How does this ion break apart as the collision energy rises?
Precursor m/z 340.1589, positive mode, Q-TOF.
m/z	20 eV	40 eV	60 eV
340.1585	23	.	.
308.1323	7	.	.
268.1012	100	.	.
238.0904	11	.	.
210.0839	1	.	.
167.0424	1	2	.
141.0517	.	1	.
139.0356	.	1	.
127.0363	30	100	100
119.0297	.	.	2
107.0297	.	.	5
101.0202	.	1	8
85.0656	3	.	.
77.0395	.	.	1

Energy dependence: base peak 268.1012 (C11H12F2N5O+) at low CE -> 127.0363 (C7H5F2+) at high CE.
Q: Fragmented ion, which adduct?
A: [M+H]+
Q: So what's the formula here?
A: C15H19F2N5O2
Q: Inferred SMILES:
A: COCC1(C)CN(c2nnnn2Cc2ccc(F)c(F)c2)CCO1
